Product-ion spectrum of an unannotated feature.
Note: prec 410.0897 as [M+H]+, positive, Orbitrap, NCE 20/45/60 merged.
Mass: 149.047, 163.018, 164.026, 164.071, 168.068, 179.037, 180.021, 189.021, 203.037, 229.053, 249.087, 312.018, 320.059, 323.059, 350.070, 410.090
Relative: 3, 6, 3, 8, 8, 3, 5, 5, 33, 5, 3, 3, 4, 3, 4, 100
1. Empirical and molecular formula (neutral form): C21H16ClN3O4
2. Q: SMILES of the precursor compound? COc1cccc(OC)c1-c1cc(C(=O)O)nn1-c1ccnc2cc(Cl)ccc12
